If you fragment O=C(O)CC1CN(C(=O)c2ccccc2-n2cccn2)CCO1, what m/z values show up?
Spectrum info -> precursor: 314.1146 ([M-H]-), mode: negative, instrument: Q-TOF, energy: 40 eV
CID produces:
67.031:4[C3H3N2-] 116.051:100[C8H6N-] 143.061:5[C9H7N2-] 169.040:5[C10H5N2O-]
CCS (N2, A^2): 172.4
